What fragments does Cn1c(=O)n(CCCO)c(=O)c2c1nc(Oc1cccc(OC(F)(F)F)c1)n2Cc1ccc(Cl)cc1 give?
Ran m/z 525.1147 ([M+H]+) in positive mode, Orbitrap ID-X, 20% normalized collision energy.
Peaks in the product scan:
strong (>30%): 507.103 [C23H19ClF3N4O4+] 525.114 [C23H21ClF3N4O5+]
medium (5-30%): 125.015 136.061
